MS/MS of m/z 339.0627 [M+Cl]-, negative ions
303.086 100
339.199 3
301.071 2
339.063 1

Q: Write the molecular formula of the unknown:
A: C16H16O6
Q: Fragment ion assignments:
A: 303.086 C16H15O6-
Q: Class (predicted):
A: Organic oxygen compounds > Organooxygen compounds > Ethers
Q: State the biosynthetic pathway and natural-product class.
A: Shikimates and Phenylpropanoids; Isoflavonoids
Q: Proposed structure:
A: OCC1(O)COc2cc(O)ccc2-c2cc(O)c(O)cc2C1
Q: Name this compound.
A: (R)-7-(Hydroxymethyl)-7,8-dihydro-6H-dibenzo[b,d]oxocine-3,7,10,11-tetraol
Q: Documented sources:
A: Biancaea sappan, Biancaea decapetala
Q: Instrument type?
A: Orbitrap ID-X
Q: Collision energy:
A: NCE 15%
